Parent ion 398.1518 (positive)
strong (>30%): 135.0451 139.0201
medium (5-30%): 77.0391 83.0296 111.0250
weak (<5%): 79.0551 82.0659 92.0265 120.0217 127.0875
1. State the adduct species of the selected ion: [M+H]+
2. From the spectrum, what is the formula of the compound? C21H20FN3O4
3. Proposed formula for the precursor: C21H21FN3O4+
4. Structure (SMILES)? COc1ccccc1-c1nc(C2CCN(C(=O)c3ccc(O)cc3F)CC2)no1
5. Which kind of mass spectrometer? Bruker timsTOF Pro 2
6. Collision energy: 60 eV
7. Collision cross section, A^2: 187.8
